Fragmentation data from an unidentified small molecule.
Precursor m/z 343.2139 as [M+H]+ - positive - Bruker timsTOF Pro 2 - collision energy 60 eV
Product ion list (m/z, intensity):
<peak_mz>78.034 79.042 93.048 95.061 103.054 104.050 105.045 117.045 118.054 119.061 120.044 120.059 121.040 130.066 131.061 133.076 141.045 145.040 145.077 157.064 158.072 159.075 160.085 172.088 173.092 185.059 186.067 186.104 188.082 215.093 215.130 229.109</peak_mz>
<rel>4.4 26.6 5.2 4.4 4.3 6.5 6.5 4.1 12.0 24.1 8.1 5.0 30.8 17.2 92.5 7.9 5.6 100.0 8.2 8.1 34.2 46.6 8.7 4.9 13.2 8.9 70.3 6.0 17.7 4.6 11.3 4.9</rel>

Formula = C19H26N4O2
Smiles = Cc1c(C(=O)N2CCOC(C(C)(C)C)CC2)cnn1-c1ccncc1
Name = 7-tert-butyl-4-[5-methyl-1-(pyridin-4-yl)-1H-pyrazole-4-carbonyl]-1,4-oxazepane
